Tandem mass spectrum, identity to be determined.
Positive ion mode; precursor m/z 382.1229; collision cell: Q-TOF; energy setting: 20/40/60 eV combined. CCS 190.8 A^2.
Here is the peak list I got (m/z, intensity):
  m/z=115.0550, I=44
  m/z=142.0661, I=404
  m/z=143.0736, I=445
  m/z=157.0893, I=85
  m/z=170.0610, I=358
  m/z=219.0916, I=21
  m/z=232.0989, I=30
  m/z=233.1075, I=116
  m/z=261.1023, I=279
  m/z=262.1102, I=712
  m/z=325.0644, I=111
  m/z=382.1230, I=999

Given [M+H]+, one obtains M = 382.1229 - 1.0073 = 381.1156 Da.
Even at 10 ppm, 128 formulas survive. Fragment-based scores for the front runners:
C20H17ClFN5 -0.1 ppm, 100%
C13H19N9OS2 +0.6 ppm, 100%
C18H13F2N7O +1.7 ppm, 100%
C18H24NO4PS -1.9 ppm, 100%
C20H19N3O3S +2.4 ppm, 100%
Same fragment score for C20H19N3O3S and C20H17ClFN5; reported formula C20H19N3O3S (error +2.4 ppm, RDBE 13).
Fragment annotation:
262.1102 C17H14N2O+, loss of C3H6NO2S
261.1023 C17H13N2O+, loss of C3H7NO2S
170.0610 C11H8NO+, loss of C9H12N2O2S
143.0736 C10H9N+, loss of C10H11N2O3S
142.0661 C10H8N+, loss of C10H12N2O3S
Substructures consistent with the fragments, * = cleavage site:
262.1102 *c1ccc(NC(=O)c2cc(C)nc3ccccc23)cc1
261.1023 *c1ccc(NC(=O)c2cc(C)nc3ccccc23)cc1
170.0610 *C(=O)c1cc(C)nc2ccccc12
143.0736 *c1cc(C)nc2ccccc12
The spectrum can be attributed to N-[4-(cyclopropylsulfamoyl)phenyl]-2-methylquinoline-4-carboxamide, C20H19N3O3S, Cc1cc(C(=O)Nc2ccc(S(=O)(=O)NC3CC3)cc2)c2ccccc2n1.
